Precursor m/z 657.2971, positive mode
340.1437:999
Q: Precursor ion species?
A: [2M+Na]+
Q: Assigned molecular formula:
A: C17H20FN3O2
Q: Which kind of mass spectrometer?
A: Bruker timsTOF Pro 2
Q: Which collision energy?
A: 60 eV
Q: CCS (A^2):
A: 252.7
